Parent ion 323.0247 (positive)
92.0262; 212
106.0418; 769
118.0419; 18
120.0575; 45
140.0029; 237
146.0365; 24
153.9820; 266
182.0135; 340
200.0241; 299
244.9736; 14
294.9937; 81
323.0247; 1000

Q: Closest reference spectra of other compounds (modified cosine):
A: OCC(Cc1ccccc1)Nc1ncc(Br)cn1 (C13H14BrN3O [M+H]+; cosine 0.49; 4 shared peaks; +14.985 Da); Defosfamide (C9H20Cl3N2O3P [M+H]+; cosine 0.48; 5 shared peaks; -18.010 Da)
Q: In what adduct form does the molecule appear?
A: [M+H]+
Q: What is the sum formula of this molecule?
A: C9H18Cl3N2O2P
Q: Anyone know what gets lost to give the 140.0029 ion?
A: C5H11ClNO2P
Q: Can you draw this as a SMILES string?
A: O=P1(N(CCCl)CCCl)OCCCN1CCCl
Q: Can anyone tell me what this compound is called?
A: Trofosfamide
Q: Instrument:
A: Orbitrap ID-X
Q: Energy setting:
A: NCE 20%
